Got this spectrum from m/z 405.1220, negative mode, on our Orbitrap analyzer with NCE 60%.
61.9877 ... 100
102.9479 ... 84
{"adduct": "[M+Cl]-", "formula": "C20H22N2O5", "groups": "amide, lactam, methoxy, benzene ring", "smiles": "COc1cc(OC)cc(C(=O)Nc2ccc(N3CCCC3=O)c(OC)c2)c1"}
